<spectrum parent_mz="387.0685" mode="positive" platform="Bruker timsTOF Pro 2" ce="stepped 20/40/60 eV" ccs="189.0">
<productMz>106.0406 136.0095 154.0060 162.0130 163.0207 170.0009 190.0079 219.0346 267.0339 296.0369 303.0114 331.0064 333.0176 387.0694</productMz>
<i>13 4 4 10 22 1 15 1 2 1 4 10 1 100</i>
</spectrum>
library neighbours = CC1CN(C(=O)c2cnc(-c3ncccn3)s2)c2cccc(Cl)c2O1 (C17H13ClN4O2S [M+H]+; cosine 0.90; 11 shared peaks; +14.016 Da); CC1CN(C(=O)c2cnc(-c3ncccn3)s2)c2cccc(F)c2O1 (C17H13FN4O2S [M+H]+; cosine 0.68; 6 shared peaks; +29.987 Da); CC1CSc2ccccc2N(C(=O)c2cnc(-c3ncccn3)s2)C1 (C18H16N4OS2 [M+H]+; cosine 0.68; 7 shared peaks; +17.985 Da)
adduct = [M+H]+
formula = C18H15ClN4O2S
precursor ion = C18H16ClN4O2S+
smiles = CCC1CN(C(=O)c2cnc(-c3ncccn3)s2)c2cccc(Cl)c2O1
